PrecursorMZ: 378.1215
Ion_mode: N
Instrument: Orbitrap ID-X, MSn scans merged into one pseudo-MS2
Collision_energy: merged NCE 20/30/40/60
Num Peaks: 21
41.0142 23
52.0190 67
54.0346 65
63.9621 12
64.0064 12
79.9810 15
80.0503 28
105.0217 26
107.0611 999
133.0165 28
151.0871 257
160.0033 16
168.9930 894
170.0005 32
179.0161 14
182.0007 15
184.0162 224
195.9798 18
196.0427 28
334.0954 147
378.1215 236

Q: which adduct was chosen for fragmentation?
[M-H]-
Neutral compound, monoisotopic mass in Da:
379.1299
Which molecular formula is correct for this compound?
C18H22ClN3O4
Formula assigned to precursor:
C18H21ClN3O4-
Major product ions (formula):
334.0954 C16H17ClN3O3-; 184.0162 C8H7ClNO2-; 151.0871 C8H11N2O-; 107.0611 C6H7N2-
What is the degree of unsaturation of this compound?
9
Structure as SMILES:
COc1cc(CNC(=O)c2n[nH]c3c2CC(C)OC3C)cc(Cl)c1OC
